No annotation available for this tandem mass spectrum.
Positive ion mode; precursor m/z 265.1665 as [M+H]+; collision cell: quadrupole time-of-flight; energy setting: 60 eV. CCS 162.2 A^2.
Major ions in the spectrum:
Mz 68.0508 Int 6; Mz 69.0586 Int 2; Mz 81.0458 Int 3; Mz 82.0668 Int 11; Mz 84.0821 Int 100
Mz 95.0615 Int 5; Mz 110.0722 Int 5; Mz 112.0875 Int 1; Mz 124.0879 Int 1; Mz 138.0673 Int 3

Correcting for [M+H]+, the parent compound comes out at 265.1665 - 1.0073 = 264.1592 Da.
7 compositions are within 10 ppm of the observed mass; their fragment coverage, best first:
C10H21FN4O3 -2.1 ppm, 100%
C13H20N4O2 +2.3 ppm, 100%
C11H25N2O3P -4.0 ppm, 100%
C8H21ClN8 +5.5 ppm, 90%
C12H25ClN2O2 -4.7 ppm, 78%
Tie-break: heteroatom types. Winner C13H20N4O2 (+2.3 ppm, RDBE 6); runner-up C10H21FN4O3 needs more element kinds.
What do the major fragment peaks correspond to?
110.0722 C5H8N3+, loss of C8H13NO2
95.0615 C5H7N2+, loss of C8H14N2O2
84.0821 C5H10N+, loss of C8H11N3O2
82.0668 C5H8N+, loss of C8H13N3O2
68.0508 C4H6N+, loss of C9H15N3O2
The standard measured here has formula C13H20N4O2 and structure CC(=O)N1CCC(C)(C(=O)Nc2cn(C)nc2C)C1.
